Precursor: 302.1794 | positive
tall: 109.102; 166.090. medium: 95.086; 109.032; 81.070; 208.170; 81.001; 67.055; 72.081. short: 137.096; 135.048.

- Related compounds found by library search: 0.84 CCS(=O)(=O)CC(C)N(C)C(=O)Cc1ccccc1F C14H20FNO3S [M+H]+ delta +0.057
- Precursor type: [M+H]+
- What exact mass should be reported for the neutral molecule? 301.1712
- Formula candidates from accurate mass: C15H27NO3S (+3.2 ppm), C13H24FN5S (-5.1 ppm), C10H25F2N5OS (-8.8 ppm); 12 CHNOPSFCl formulas within 10 ppm
- Provide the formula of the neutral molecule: C15H27NO3S
- Identify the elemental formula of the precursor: C15H28NO3S+
- Fragment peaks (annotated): 166.090 C6H16NO2S+; 109.102 C8H13+; 109.032 C3H9O2S+; 95.086 C7H11+; 81.070 C6H9+
- Functional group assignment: amide; sulfone
- Candidate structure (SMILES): CCS(=O)(=O)CC(C)N(C)C(=O)CC1CC2CCC1C2
- Instrument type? Bruker timsTOF Pro 2
- Which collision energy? 40 eV
- Collision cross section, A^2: 169.7
